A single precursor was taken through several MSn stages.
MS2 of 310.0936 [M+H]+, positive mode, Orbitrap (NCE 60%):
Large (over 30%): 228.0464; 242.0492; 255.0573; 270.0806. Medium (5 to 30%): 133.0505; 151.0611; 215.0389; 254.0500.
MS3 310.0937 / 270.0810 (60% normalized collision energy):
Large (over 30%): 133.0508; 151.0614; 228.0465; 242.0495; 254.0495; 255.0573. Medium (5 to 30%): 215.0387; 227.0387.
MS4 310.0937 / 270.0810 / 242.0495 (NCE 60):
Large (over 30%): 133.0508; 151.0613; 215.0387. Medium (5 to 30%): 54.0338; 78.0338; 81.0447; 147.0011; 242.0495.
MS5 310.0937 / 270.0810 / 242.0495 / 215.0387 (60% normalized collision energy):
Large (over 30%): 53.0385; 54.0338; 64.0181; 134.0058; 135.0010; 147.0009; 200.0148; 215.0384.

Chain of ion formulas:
C13H14F2N5S+, minus F2H2 gives C13H12N5S+, minus C2H4 gives C11H8N5S+, minus CHN gives C10H7N4S+
Best-fit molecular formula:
C13H13F2N5S
Resolved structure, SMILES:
s1c(CC)cc2c(Nc3cnn(C)c3C(F)F)ncnc12
